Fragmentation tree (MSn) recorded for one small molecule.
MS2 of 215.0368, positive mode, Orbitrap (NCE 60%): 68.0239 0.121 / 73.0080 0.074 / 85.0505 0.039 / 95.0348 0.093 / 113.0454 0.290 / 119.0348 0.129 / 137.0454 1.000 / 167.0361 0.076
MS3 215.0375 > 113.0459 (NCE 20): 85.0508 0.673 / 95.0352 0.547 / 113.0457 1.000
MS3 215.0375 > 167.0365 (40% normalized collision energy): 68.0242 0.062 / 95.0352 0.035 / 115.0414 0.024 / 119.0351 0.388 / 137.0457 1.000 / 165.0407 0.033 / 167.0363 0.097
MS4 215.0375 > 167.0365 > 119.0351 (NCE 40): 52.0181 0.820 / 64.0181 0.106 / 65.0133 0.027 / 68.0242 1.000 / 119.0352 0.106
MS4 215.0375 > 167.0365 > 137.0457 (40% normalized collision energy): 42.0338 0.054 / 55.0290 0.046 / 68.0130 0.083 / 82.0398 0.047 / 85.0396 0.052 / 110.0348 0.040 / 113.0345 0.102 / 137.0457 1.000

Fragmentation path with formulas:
C7H5F2N4O2+ -(CHFO)-> C6H4FN4O+ -(CHFO)-> C5H3N4+
Q: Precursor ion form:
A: [M+H]+
Q: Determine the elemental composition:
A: C7H4F2N4O2
Q: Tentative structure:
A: O=C(O)c1cnc2ncnn2c1C(F)F
